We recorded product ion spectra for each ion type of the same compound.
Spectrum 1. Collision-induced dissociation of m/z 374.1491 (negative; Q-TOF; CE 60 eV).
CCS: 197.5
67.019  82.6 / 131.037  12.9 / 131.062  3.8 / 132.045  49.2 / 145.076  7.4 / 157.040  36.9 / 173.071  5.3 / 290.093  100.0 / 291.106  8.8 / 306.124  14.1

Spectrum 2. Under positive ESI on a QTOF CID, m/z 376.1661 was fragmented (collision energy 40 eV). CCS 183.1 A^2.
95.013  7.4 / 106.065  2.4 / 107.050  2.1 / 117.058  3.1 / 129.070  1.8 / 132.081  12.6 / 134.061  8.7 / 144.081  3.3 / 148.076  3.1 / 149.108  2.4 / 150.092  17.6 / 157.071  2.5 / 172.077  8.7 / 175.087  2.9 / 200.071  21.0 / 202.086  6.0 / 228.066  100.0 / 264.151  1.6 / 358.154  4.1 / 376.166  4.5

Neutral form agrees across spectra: 375.1564 from 374.1491 as [M-H]-; 375.1588 from 376.1661 as [M+H]+.
FORMULA: C22H21N3O3
FRAGMENTS: from the [M-H]- precursor, 306.124 C18H16N3O2-, 290.093 C17H12N3O2-, 157.040 C9H5N2O-, 132.045 C8H6NO-, 67.019 C4H3O-
SMILES: Cc1ccc(C(=O)Nc2cccc3c2CCN3C)cc1NC(=O)c1ccco1
NAME: N-{2-methyl-5-[(1-methyl-2,3-dihydro-1H-indol-4-yl)carbamoyl]phenyl}furan-2-carboxamide
